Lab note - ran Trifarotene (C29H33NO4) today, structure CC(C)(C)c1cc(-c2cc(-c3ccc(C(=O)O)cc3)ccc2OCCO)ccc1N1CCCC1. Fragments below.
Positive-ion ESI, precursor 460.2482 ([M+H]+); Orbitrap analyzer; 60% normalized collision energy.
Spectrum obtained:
57.0696	999	C4H9+
147.1038	259	C10H13N+
301.0857	352	C20H13O3+
304.0969	156
316.0978	232
318.1122	595	C20H16NO3+
330.1125	300	C21H16NO3+
344.1281	265	C22H18NO3+
358.1432	244	C23H20NO3+
359.1508	140	C23H21NO3+
372.1589	454	C24H22NO3+
400.1910	261	C26H26NO3+
